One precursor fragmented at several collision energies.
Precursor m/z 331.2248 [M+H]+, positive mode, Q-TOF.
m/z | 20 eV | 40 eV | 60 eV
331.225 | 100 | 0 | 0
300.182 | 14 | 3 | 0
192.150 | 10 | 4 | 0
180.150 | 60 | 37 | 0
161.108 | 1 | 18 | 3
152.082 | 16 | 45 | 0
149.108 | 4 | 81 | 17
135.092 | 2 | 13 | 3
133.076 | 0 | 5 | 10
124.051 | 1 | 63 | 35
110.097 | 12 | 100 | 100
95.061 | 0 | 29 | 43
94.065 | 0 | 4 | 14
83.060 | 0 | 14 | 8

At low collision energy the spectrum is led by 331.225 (C17H27N6O+); at high energy, 110.097 (C7H12N+) takes over.
1. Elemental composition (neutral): C17H26N6O
2. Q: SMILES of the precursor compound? CCOc1cc(NCC2CCCN(C)C2c2ccnn2C)ncn1
